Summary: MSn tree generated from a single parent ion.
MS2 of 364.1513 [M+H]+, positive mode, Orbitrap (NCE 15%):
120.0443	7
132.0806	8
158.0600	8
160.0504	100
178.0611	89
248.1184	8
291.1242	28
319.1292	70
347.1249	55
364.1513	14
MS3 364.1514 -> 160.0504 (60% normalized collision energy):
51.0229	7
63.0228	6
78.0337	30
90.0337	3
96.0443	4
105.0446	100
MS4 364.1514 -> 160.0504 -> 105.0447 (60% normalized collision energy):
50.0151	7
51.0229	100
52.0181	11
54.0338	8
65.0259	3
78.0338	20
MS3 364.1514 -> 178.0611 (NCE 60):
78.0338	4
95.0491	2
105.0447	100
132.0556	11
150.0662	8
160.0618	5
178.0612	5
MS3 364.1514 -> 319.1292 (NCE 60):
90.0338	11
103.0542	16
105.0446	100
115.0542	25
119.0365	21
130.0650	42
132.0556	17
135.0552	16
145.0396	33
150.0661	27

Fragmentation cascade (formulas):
C18H18N7O2+ -(CH3NO)-> C17H15N6O+
FORMULA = C18H17N7O2
SMILES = NC(=O)C1Cc2ccccc2CN1C(=O)c1cccc(-n2nnnc2N)c1
